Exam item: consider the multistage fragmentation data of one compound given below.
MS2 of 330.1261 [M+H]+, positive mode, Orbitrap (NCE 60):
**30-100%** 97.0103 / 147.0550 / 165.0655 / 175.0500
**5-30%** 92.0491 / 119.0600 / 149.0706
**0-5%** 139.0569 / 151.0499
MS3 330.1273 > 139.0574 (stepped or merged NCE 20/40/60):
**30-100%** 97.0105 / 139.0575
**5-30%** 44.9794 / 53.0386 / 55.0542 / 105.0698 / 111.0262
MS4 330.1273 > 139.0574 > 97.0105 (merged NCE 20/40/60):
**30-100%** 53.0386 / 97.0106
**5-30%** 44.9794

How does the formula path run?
C17H20N3O2S+ -(C9H9N3O2)-> C8H11S+ -(C3H6)-> C5H5S+
Q: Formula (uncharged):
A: C17H19N3O2S
Q: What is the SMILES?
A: CC(CNC(=O)c1ccc2[nH]c(=O)n(C)c2c1)Cc1cccs1
